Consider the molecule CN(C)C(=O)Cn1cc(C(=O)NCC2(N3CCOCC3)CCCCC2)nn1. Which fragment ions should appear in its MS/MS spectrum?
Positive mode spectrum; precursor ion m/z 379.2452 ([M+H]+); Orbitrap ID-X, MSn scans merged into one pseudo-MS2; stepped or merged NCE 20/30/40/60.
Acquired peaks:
mz = [43.0179, 44.0495, 55.0417, 55.0542, 58.0651, 67.0541, 82.0650, 86.0600, 88.0753, 95.0854, 97.0396, 98.0600, 99.0916, 112.0631, 125.0709, 127.0865, 153.0657, 198.0985, 292.1771, 379.2453]
intensity = [122, 176, 69, 96, 883, 96, 81, 999, 104, 189, 73, 73, 82, 178, 61, 221, 304, 210, 143, 66]
